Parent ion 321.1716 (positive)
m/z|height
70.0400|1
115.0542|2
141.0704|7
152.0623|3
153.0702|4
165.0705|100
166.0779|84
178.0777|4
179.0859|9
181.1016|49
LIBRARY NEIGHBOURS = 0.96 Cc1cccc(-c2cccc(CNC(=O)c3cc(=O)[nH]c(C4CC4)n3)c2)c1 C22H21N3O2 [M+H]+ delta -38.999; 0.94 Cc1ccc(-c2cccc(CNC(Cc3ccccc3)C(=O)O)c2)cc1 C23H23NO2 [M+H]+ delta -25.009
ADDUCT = [M+H]+
FORMULA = C19H20N4O
PRECURSOR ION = C19H21N4O+
SMILES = Cc1cccc(-c2cccc(CNC(=O)CCn3cncn3)c2)c1
INSTRUMENT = Bruker timsTOF Pro 2
COLLISION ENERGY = 60 eV
CCS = 170.7
